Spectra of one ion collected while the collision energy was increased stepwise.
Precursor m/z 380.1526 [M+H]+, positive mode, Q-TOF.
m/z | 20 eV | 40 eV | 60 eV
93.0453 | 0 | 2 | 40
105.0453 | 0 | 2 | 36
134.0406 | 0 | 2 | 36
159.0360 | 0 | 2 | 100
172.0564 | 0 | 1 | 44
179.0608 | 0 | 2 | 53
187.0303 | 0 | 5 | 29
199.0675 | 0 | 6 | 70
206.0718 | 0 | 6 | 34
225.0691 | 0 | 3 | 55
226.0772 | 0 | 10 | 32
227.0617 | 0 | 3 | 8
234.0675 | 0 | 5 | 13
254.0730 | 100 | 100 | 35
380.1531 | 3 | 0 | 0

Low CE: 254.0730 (C14H9FN3O+) most intense. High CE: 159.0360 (C9H4FN2+) most intense.
FORMULA: C20H18FN5O2
SMILES: Cc1cc(CN(C)C(=O)c2cnn(-c3ccccc3F)c2-n2cccc2)no1
